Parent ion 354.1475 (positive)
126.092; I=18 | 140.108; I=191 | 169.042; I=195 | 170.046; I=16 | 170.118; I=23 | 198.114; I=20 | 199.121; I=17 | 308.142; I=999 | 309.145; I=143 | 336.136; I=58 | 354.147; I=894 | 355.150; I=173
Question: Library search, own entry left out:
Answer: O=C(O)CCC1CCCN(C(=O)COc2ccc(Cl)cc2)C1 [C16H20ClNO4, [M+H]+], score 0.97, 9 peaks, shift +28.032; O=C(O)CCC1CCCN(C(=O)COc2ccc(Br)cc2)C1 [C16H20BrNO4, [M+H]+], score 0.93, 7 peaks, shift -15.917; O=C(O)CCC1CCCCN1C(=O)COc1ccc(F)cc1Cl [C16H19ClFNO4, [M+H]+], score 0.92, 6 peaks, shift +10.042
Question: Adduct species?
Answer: [M+H]+
Question: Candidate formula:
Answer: C18H24ClNO4
Question: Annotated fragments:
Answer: 308.142 C17H23ClNO2+, 169.042 C9H10ClO+, 140.108 C8H14NO+
Question: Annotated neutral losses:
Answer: CH2O2 (formic acid (or H2O + CO)) to 308.142
Question: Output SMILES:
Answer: Cc1cc(OCC(=O)N2CCCC(CCC(=O)O)C2)cc(C)c1Cl
Question: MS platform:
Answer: Bruker timsTOF Pro 2
Question: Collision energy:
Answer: 20 eV
Question: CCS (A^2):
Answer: 186.6
